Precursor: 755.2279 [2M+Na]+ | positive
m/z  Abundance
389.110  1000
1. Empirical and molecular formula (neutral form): C18H17F3N2O3
2. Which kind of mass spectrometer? Bruker timsTOF Pro 2
3. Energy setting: 20/40/60 eV combined
4. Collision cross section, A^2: 262.5
